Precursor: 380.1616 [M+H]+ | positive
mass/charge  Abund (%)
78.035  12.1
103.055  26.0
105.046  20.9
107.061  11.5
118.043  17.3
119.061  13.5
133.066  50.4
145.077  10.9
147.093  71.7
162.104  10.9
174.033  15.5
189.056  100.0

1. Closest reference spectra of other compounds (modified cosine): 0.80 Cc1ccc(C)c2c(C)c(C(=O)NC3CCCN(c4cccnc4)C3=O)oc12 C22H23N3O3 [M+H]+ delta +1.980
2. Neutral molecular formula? C21H21N3O4
3. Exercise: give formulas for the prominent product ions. 189.056 C11H9O3+; 147.093 C9H11N2+; 133.066 C9H9O+; 105.046 C6H5N2+; 103.055 C8H7+
4. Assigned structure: COc1cccc2c(C)c(C(=O)NC3CCCN(c4cccnc4)C3=O)oc12
5. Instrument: Bruker timsTOF Pro 2
6. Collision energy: 60 eV
7. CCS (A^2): 200.7
